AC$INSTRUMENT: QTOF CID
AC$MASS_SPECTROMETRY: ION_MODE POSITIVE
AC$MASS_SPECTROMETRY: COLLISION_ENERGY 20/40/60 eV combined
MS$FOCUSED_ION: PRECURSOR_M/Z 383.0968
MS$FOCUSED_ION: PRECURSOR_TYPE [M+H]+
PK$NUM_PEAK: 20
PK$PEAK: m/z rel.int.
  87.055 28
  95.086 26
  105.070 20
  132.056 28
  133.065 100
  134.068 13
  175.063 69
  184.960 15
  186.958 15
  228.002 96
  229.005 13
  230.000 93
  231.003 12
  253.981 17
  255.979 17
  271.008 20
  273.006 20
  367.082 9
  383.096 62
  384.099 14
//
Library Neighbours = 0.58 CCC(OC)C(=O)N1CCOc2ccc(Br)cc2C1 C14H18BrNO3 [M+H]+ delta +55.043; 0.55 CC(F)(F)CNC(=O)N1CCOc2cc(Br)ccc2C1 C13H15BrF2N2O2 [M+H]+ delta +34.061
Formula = C17H23BrN2O3
Smiles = O=C(NC1CCCC1CCO)N1CCOc2cc(Br)ccc2C1
Name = 8-bromo-N-[2-(2-hydroxyethyl)cyclopentyl]-2,3,4,5-tetrahydro-1,4-benzoxazepine-4-carboxamide
